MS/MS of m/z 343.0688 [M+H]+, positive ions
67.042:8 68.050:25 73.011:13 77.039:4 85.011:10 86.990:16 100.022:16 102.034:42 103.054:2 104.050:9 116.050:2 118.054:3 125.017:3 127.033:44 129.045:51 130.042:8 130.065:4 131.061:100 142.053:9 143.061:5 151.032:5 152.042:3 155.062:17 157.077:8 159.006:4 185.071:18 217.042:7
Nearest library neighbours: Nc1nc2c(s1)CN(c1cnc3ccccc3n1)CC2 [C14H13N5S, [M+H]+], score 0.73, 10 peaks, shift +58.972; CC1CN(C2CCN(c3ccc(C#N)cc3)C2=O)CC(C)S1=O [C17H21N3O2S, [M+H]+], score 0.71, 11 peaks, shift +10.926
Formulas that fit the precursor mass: C14H15ClN2O6 (-1.0 ppm), C16H14N4OS2 (+1.8 ppm), C13H10N8O2S (-9.4 ppm); 118 CHNOPSFCl formulas within 10 ppm
Candidate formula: C16H14N4OS2
Main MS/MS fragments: 185.071 C11H9N2O+, 155.062 C10H7N2+, 131.061 C8H7N2+, 129.045 C8H5N2+, 127.033 C5H7N2S+, 102.034 C7H4N+, 100.022 C4H6NS+, 68.050 C4H6N+
Which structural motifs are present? lactam, nitrile, thioether, benzene ring
Deduced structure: N#Cc1ccc(N2CCC(Sc3nnc(C4CC4)s3)C2=O)cc1
Instrument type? Bruker timsTOF Pro 2
CE: 60 eV
CCS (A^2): 184.8
